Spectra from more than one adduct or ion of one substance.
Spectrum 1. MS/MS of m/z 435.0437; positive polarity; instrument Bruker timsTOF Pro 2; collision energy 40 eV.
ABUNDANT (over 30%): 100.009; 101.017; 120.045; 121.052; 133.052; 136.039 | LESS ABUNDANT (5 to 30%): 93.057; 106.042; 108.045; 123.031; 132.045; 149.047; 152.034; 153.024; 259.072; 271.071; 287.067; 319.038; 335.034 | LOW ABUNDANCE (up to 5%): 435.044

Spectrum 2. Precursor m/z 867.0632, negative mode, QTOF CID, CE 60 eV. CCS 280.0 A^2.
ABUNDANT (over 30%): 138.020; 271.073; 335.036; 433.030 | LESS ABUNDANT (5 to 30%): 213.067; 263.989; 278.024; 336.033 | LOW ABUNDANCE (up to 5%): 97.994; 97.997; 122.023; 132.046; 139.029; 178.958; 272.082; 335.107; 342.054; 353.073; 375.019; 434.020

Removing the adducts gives 434.0364 from 435.0437 as [M+H]+, 434.0352 from 867.0632 as [2M-H]-.
Molecular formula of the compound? C17H14N4O6S2. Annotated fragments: from the [M+H]+ precursor, 152.034 C7H6NO3+, 136.039 C7H6NO2+, 120.045 C7H6NO+, 101.017 C3H5N2S+, 100.009 C3H4N2S+. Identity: 2-(4-nitrophenoxy)-N-{4-[(1,3-thiazol-2-yl)sulfamoyl]phenyl}acetamide. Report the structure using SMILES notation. O=C(COc1ccc([N+](=O)[O-])cc1)Nc1ccc(S(=O)(=O)Nc2nccs2)cc1.
